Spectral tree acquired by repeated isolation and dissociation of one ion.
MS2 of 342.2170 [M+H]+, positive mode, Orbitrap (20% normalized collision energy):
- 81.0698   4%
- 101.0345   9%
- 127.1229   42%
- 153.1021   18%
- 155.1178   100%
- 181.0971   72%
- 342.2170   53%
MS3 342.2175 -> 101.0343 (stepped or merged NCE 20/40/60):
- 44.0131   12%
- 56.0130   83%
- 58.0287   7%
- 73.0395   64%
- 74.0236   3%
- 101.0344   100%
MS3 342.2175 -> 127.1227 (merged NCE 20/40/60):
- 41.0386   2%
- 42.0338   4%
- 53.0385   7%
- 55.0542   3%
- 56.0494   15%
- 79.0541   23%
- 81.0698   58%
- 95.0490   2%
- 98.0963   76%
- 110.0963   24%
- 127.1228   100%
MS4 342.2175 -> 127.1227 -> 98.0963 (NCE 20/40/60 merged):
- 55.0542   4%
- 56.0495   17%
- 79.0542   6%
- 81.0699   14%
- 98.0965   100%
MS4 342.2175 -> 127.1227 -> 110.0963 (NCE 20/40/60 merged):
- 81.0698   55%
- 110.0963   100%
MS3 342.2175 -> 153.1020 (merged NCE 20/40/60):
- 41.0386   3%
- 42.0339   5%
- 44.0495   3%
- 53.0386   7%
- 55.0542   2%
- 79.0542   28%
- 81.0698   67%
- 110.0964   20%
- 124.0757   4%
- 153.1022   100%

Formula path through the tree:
C20H28N3O2+ -(C17H23N)-> C3H5N2O2+
C20H28N3O2+ -(C13H13NO2)-> C7H15N2+ -(CH3N)-> C6H12N+
C20H28N3O2+ -(C13H13NO2)-> C7H15N2+ -(H3N)-> C7H12N+
C20H28N3O2+ -(C12H15NO)-> C8H13N2O+
Formula: C20H27N3O2
Smiles: CC1(CNC(=O)N2CC(=O)NC3CCCCC32)Cc2ccccc2C1
